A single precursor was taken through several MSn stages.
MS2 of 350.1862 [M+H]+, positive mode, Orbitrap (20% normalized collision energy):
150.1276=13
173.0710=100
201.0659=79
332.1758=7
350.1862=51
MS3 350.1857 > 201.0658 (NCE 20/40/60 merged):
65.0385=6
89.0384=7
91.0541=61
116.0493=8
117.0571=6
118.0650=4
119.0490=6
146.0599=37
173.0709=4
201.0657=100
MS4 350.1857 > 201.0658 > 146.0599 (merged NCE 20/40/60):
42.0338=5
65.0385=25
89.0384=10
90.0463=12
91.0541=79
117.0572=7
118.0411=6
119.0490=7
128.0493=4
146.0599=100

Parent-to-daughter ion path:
C21H24N3O2+ -(C10H15N)-> C11H9N2O2+ -(C2HNO)-> C9H8NO+
Formula	C21H23N3O2
Smiles	CCCCc1ccc(NC(=O)Cc2nn(C)c(=O)c3ccccc23)cc1
